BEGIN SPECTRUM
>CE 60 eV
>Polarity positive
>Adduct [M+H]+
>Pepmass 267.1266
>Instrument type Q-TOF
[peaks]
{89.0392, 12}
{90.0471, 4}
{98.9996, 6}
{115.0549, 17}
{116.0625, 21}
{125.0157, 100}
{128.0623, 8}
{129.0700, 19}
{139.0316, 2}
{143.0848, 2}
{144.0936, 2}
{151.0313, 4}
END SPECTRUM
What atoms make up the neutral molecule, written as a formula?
C14H19ClN2O
Structure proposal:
NCCC(=O)N1CCCC1Cc1ccccc1Cl
